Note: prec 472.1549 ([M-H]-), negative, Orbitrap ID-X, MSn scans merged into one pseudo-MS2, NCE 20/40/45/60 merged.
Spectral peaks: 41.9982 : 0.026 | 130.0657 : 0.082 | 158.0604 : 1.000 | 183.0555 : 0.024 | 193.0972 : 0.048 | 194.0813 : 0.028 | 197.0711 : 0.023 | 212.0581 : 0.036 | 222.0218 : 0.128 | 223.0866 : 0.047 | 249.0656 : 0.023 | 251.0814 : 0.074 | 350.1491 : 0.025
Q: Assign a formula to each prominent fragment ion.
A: 130.0657 C9H8N-
Q: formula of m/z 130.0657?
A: C9H8N-
Q: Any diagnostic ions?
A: 41.9982 = cyanate
Q: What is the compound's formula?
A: C23H27N3O6S
Q: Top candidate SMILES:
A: CCN(CC)C(=O)c1cc(NS(=O)(=O)c2ccc3[nH]c(=O)cc(C)c3c2)c(OC)c(OC)c1
Q: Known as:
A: N,N-diethyl-3,4-dimethoxy-5-{[(4-methyl-2-oxo-1,2-dihydroquinolin-6-yl)sulfonyl]amino}benzamide
